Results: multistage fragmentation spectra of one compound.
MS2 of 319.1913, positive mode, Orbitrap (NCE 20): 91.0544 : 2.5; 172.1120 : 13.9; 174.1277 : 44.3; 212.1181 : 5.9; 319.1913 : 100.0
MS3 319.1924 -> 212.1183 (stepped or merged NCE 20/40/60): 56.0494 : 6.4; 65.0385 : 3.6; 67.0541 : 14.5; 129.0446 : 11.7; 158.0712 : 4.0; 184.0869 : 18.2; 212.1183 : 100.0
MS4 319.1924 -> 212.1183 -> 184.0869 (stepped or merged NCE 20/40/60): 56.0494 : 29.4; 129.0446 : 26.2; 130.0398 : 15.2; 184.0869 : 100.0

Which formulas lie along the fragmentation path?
C20H23N4+ -(C7H9N)-> C13H14N3+ -(C2H4)-> C11H10N3+
What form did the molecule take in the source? [M+H]+
What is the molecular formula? C20H22N4
Which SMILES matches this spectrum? c1ccc(CN2CCC(Nc3ncnc4ccccc34)CC2)cc1
Structure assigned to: N-(1-benzylpiperidin-4-yl)quinazolin-4-amine
